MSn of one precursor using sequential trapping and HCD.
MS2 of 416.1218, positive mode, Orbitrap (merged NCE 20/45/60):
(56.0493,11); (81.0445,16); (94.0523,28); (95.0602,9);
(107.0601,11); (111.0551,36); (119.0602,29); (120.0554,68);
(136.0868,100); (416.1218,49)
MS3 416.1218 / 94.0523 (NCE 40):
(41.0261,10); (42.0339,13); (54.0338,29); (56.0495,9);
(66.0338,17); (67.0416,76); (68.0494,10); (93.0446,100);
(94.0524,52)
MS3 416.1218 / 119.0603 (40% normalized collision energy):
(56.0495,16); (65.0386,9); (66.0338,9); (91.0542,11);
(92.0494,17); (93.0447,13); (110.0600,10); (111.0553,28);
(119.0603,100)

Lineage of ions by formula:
C21H17F3N3O3+, minus C16H11F3NO3 gives C5H6N2+
C21H17F3N3O3+, minus C14H10F3NO3 gives C7H7N2+
Adduct: [M+H]+
Formula: C21H16F3N3O3
Class: Organoheterocyclic compounds / Benzoxazepines
Smiles: O=C1c2cc(-c3ccc(OC(F)(F)F)cc3)ccc2OCCN1Cc1ncccn1
Name: Eleclazine
